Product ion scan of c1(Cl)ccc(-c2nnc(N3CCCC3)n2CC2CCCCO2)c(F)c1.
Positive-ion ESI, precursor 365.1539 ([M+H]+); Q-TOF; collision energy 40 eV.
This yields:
mz 69.0701 | intensity 2 | ann C5H9+; mz 77.0389 | intensity 4 | ann C6H5+; mz 79.0544 | intensity 22 | ann C6H7+; mz 81.0701 | intensity 76 | ann C6H9+; mz 99.0809 | intensity 39 | ann C6H11O+; mz 124.0872 | intensity 5; mz 225.0339 | intensity 16 | ann C9H7ClFN4+; mz 265.0646 | intensity 7 | ann C12H11ClFN4+; mz 267.0807 | intensity 100 | ann C12H13ClFN4+; mz 365.1539 | intensity 41 | ann C18H23ClFN4O+
Collision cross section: 183.2
